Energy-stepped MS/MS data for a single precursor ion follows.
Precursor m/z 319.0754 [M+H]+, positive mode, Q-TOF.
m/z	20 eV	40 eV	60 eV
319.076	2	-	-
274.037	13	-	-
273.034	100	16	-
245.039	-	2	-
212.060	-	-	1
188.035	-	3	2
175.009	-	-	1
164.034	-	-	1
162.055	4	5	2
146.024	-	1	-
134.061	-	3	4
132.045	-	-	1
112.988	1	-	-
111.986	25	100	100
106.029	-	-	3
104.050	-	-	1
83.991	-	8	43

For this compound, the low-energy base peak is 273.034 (C13H9N2O3S+) and the high-energy base peak is 111.986 (C4H2NOS+).
1. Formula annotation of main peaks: 273.034 C13H9N2O3S+; 111.986 C4H2NOS+; 83.991 C3H2NS+
2. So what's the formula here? C15H14N2O4S
3. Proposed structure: CCOC(=O)c1ccc2c(c1)N(C(=O)c1cscn1)CCO2
4. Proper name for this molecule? ethyl 4-(1,3-thiazole-4-carbonyl)-3,4-dihydro-2H-1,4-benzoxazine-6-carboxylate
